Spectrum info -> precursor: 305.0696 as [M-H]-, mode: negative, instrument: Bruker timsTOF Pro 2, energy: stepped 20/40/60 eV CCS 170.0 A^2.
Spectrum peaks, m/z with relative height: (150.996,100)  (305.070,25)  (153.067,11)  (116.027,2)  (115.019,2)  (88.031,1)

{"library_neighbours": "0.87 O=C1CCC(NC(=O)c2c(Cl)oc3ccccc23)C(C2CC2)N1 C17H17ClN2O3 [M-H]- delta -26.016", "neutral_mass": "306.0771", "formula": "C15H15ClN2O3", "name": "2-chloro-N-(2-methyl-6-oxopiperidin-3-yl)-1-benzofuran-3-carboxamide", "smiles": "C1(=O)CCC(NC(=O)c2c(Cl)oc3ccccc23)C(C)N1"}
